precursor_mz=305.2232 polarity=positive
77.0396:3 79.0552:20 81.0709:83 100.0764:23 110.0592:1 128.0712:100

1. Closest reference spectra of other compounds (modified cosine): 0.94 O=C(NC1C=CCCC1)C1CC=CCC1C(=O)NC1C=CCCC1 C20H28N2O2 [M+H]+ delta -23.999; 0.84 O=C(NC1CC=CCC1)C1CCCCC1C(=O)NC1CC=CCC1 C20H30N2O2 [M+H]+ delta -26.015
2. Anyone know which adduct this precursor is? [M+H]+
3. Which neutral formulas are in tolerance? C15H29FN2O3 (-1.0 ppm), C18H28N2O2 (+2.8 ppm), C17H33ClO2 (-3.2 ppm), C13H29ClN6 (+5.6 ppm), C11H25FN8O (+7.8 ppm); 9 CHNOPSFCl formulas within 10 ppm
4. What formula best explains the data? C18H28N2O2
5. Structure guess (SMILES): CC(C(=O)NC1C=CCCC1)C(C)C(=O)NC1C=CCCC1
6. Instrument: Bruker timsTOF Pro 2
7. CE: 40 eV
8. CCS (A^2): 183.1
